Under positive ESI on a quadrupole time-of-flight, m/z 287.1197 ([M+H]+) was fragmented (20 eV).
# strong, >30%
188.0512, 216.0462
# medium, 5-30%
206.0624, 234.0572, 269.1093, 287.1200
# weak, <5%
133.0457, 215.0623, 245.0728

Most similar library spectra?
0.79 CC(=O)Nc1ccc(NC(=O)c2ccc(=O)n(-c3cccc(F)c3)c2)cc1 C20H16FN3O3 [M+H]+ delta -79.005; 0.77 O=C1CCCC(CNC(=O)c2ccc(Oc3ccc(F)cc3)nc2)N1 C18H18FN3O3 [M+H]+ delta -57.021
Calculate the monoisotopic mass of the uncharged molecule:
286.1118
Candidate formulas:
C11H18F4N2S (-0.9 ppm), C13H16F2N2O3 (-1.7 ppm), C16H15FN2O2 (+2.3 ppm), C8H22N4O3S2 (-3.2 ppm), C9H20F2N4S2 (+9.4 ppm); 31 CHNOPSFCl formulas within 10 ppm
Molecular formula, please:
C16H15FN2O2
Enter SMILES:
CC1CC1NC(=O)c1ccc(Oc2cccc(F)c2)cn1
Can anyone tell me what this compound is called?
5-(3-fluorophenoxy)-N-[(1R,2R)-2-methylcyclopropyl]pyridine-2-carboxamide
